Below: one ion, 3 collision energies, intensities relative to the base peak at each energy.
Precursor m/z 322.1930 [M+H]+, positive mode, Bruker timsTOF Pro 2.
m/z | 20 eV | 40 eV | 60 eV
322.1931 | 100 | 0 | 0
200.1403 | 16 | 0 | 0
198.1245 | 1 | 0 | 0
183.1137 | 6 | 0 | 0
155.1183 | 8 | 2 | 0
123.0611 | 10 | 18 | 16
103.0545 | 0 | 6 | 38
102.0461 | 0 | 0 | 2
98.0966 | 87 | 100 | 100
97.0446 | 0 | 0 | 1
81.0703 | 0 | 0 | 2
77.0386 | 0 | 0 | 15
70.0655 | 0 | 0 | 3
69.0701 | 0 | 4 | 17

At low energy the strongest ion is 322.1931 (C17H25FN3O2+), but at high energy 98.0966 (C6H12N+) outgrows it.
- For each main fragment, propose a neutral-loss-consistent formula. 200.1403 C9H18N3O2+; 123.0611 C8H8F+; 103.0545 C8H7+; 98.0966 C6H12N+; 77.0386 C6H5+; 69.0701 C5H9+
- Determine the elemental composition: C17H24FN3O2
- Annotated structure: C1CCN(CC(=O)NCC(=O)NC(C)c2ccc(F)cc2)C1C
